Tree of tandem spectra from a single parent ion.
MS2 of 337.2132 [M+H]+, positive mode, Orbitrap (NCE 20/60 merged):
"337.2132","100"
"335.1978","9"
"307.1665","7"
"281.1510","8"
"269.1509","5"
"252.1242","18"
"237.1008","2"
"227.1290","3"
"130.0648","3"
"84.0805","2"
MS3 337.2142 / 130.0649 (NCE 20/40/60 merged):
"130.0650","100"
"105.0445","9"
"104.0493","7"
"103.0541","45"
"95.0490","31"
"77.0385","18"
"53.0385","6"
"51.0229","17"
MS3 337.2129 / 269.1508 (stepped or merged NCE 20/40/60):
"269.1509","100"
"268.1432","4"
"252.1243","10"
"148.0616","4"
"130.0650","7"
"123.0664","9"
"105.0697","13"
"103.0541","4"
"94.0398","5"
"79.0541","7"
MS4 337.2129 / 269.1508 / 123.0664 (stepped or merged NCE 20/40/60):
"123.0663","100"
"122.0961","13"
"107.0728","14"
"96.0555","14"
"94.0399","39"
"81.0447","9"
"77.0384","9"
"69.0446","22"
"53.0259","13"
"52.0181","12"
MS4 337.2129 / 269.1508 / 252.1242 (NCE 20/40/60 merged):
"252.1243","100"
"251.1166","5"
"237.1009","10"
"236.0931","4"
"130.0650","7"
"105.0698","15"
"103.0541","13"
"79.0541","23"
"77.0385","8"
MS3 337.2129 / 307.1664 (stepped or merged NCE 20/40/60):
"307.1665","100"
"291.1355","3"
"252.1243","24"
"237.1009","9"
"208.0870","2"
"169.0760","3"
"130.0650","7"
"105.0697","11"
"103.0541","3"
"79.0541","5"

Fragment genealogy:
C19H25N6+, minus C5H8 gives C14H17N6+, minus H3N gives C14H14N5+
C19H25N6+, minus C2H6 gives C17H19N6+
1. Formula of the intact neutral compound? C19H24N6
2. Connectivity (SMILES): Cc1ccc(Nc2nc(N3CCCCC3)nc3c2cnn3C)c(C)c1
